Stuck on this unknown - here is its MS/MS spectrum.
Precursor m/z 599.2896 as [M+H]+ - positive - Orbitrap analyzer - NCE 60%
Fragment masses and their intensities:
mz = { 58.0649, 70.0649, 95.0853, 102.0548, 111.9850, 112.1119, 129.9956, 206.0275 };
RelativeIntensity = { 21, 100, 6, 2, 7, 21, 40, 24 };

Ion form [M+H]+; neutral M computed as 599.2896 - 1.0073 = 598.2823.
Exam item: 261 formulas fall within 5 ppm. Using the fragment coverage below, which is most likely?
C23H43F5N4O6S 0.0 ppm, 97%
C29H44F2N4O3S2 +0.1 ppm, 100%
C31H42N4O6S -0.3 ppm, 100%
C23H44ClFN8O5S -0.8 ppm, 100%
Parsimony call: C31H42N4O6S (-0.3 ppm, RDBE 13) beats C29H44F2N4O3S2, which covers the fragments equally but needs more heteroatom kinds.
Here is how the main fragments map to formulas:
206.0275 C10H8NO2S+, loss of C21H35N3O4
112.1119 C7H14N+, loss of C24H29N3O6S
111.9850 C4H2NOS+, loss of C27H41N3O5
95.0853 C7H11+, loss of C24H32N4O6S
70.0649 C4H8N+, loss of C27H35N3O6S; pyrrolinium (proline/pyrrolidine immonium)
58.0649 C3H8N+, loss of C28H35N3O6S
Substructures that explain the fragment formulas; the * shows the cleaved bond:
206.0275 *c1nc(C(=O)c2cccc(O)c2)cs1
112.1119 *NC(*)C1CCCCC1
111.9850 *C(=O)c1csc(*)n1
95.0853 *C(*)C1CCCCC1
Our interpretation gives cIAP1 ligand 1 (C31H42N4O6S): CC(C(=O)NC(C(=O)N1CCCC1c1nc(C(=O)c2cccc(O)c2)cs1)C1CCCCC1)N(C)C(=O)OC(C)(C)C
